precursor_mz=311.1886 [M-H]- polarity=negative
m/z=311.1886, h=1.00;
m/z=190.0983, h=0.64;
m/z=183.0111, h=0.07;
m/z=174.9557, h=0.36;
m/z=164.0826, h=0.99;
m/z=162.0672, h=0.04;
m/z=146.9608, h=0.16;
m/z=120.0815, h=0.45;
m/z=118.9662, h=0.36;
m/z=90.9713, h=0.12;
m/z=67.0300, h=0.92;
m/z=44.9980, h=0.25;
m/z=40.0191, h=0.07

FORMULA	C18H24N4O
SMILES	c1(C)[nH]c(N2CCN(c3cc(C)ccc3C)CC2)nc(=O)c1C
INSTRUMENT	Orbitrap ID-X, MSn scans merged into one pseudo-MS2
COLLISION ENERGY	NCE 20/40/45/60 merged
